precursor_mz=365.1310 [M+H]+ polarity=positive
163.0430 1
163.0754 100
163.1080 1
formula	C18H18F2N2O4
instrument	Orbitrap ID-X
collision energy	NCE 20
